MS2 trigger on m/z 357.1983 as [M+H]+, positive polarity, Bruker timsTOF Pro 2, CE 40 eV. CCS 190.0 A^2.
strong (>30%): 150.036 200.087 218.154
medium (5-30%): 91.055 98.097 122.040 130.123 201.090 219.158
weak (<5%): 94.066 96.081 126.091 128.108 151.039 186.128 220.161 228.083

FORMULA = C21H25FN2O2
GROUPS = amide, methoxy, tertiary amine, benzene ring, piperidine, aryl fluoride
SMILES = c1(F)ccc(NC(=O)C(c2ccccc2)N2CCC(COC)CC2)cc1
NAME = N-(4-fluorophenyl)-2-[4-(methoxymethyl)piperidin-1-yl]-2-phenylacetamide
